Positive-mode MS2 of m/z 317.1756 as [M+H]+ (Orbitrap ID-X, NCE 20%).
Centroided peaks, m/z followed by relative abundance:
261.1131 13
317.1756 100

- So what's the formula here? C20H20N4
- Annotate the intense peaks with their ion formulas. 261.1131 C16H13N4+
- Report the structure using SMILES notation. CCCCn1c(-c2cccc(C)c2)nc2nc3ccccc3nc21
- Any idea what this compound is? 1-butyl-2-(3-methylphenyl)-1H-imidazo[4,5-b]quinoxaline
